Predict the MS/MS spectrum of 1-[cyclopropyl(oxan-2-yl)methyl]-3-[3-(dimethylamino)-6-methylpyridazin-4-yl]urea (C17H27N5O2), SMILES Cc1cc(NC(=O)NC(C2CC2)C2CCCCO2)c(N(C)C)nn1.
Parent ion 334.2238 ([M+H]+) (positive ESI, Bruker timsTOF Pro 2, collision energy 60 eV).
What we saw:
82.0530   222; 93.0450   504; 109.0641   295; 110.0719   499; 121.0638   170; 137.0830   254; 138.0905   866; 153.1143   999
CCS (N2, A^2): 182.9
